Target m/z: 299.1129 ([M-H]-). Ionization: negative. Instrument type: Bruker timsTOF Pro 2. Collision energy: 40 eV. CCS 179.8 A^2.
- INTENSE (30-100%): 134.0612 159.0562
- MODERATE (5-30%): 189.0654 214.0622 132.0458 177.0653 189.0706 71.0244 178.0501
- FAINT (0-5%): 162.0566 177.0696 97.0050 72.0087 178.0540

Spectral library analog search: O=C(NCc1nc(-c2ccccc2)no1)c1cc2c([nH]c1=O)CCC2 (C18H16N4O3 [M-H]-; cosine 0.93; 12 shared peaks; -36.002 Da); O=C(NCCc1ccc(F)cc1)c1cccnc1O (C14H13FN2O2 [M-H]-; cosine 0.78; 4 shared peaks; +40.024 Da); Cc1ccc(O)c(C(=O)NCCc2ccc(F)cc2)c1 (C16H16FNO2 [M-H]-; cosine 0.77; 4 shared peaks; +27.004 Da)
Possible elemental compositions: C8H21FN6OS2 (-0.2 ppm), C11H12N10O (+2.1 ppm), C15H21FO3S (+2.1 ppm), C15H16N4O3 (-6.9 ppm), C7H18ClFN8O2 (-7.8 ppm); 37 CHNOPSFCl formulas within 10 ppm
Elemental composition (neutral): C15H16N4O3
Precursor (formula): C15H15N4O3-
Q: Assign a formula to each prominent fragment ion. 189.0654 C10H9N2O2-, 159.0562 C9H7N2O-, 134.0612 C8H8NO-
Structure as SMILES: c1(C(=O)NCc2nc(C3CC3)no2)cc2c([nH]c1=O)CCC2
